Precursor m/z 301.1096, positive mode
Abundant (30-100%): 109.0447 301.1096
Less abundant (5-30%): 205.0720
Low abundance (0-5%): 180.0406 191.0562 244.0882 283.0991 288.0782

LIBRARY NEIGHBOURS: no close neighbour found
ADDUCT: [M+H]+
FORMULA: C15H13FN4O2
PRECURSOR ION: C15H14FN4O2+
SMILES: CN(Cc1ccccc1F)C(=O)c1cccn2c(=O)[nH]nc12
INSTRUMENT: Orbitrap ID-X
COLLISION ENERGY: 20% (normalized)
